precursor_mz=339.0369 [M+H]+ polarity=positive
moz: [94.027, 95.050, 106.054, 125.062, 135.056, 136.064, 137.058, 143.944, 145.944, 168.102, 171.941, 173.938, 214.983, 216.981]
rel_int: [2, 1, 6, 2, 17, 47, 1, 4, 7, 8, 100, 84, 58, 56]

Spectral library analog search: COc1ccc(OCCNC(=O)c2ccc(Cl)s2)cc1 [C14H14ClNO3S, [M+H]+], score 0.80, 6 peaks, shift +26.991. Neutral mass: 338.0266. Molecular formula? C14H15BrN2O3. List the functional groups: amide; methoxy; benzene ring; aryl bromide. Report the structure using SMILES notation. O=C(NCCOc1ccccc1OC)c1cc(Br)c[nH]1. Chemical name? 4-bromo-N-[2-(2-methoxyphenoxy)ethyl]-1H-pyrrole-2-carboxamide. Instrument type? Bruker timsTOF Pro 2. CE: 40 eV. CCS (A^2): 170.5.
